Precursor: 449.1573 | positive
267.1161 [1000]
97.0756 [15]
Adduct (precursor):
[M+H]+
Provide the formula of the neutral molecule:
C20H22F2N6O2S
Top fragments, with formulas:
267.1161 C13H19N2O2S+
Index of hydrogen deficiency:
12
Anyone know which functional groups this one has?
tertiary amine, sulfonamide, benzene ring, piperazine, aryl fluoride
Any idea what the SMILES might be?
Cc1ccc(S(=O)(=O)N2CCN(Cc3nnnn3-c3ccc(F)c(F)c3)CC2)c(C)c1
Instrument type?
Orbitrap ID-X
Collision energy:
20% (normalized)
